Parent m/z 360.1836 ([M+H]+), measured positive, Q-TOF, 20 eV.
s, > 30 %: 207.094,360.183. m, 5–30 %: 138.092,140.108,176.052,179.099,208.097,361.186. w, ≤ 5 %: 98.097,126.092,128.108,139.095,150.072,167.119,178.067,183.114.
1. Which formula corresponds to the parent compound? C18H22FN5O2
2. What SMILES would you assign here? Cc1cc(F)ccc1-n1cc(C(=O)NCC2CN(C3CC3)CCO2)nn1
